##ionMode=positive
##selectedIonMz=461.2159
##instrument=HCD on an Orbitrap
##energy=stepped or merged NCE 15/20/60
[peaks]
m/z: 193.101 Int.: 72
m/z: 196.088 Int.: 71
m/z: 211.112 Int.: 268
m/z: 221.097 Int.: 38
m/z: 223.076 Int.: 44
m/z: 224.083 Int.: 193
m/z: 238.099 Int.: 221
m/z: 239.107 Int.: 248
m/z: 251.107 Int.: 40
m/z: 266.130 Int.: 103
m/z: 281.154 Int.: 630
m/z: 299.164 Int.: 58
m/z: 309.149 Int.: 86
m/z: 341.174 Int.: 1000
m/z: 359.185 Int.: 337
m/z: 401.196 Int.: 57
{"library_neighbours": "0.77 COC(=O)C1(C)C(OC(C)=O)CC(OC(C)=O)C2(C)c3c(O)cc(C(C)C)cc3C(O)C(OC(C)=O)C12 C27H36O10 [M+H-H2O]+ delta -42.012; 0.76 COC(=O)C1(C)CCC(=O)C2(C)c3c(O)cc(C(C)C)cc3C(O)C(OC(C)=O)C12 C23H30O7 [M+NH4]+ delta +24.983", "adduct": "[M+H]+", "neutral_mass": "460.2097", "formula": "C25H32O8", "fragments": "359.185 C21H27O5+, 341.174 C21H25O4+, 281.154 C19H21O2+", "class": "Prenol lipids / Diterpenoids", "smiles": "COC(=O)C1(C)CCC(OC(C)=O)C2(C)c3c(O)cc(C(C)C)cc3C(=O)C(OC(C)=O)C12"}
